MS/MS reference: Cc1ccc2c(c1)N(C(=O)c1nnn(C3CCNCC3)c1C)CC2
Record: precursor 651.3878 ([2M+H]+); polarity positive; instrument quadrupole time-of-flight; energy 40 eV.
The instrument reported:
**dominant [over 30%]** 215.119 326.198
**intermediate [5 to 30%]** 82.066 84.081 187.123 189.140 243.124 270.196 298.191
**minor [up to 5%]** 165.103 227.155 269.165
Ion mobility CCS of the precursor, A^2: 270.9
